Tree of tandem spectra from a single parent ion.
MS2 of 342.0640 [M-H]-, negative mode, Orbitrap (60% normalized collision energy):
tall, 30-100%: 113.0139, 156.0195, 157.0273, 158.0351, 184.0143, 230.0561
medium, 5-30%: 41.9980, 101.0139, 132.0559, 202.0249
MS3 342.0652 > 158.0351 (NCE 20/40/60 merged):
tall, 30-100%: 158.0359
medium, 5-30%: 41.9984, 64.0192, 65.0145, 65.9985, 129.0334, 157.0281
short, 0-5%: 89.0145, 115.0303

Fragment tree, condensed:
C17H13ClN3O3- -(C9H9ClO2)-> C8H4N3O-
{"formula": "C17H14ClN3O3", "smiles": "CCOC(=O)c1cnn2ccc(NC(=O)c3ccccc3Cl)cc12"}
